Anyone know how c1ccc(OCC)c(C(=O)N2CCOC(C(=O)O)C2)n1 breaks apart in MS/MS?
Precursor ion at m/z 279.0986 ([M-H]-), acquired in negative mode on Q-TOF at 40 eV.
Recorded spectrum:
mz, I(rel), assignment
78.0352, 12, C5H4N-
94.0295, 100, C5H4NO-
133.0413, 8, C7H5N2O-
136.0404, 7, C7H6NO2-
163.0481, 19, 
163.0530, 43, C8H7N2O2-
Collision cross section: 170.4
